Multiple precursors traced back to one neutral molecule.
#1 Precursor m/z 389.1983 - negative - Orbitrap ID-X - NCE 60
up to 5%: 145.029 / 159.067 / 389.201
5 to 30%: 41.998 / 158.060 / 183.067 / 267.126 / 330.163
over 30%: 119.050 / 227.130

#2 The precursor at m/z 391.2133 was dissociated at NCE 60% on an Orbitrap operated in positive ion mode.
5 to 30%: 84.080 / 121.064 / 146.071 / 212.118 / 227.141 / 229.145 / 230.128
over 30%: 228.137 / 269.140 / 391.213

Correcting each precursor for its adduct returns 390.2056 from 389.1983 as [M-H]-, 390.2060 from 391.2133 as [M+H]+.
Formula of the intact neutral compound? C23H26N4O2. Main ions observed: from the [M+H]+ precursor, 269.140 C15H17N4O+, 229.145 C13H17N4+, 212.118 C13H14N3+, 146.071 C8H8N3+, 84.080 C5H10N+. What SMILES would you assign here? COc1ccc(CCC(=O)Nc2ccc3ncnc(N4CCCCC4)c3c2)cc1. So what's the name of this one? 3-(4-METHOXYPHENYL)-N-[4-(PIPERIDIN-1-YL)QUINAZOLIN-6-YL]PROPANAMIDE.
